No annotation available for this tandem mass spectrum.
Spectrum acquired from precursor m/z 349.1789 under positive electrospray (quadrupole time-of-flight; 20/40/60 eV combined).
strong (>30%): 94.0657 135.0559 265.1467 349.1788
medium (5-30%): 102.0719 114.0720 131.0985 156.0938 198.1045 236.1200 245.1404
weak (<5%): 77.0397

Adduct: [M+H]+
Neutral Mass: 348.1710
Formula: C16H21FN6O2
Rdbe: 9
Smiles: Cc1nc(CN2CC(F)CC2CNC(=O)c2n[nH]c3c2CCC3)no1
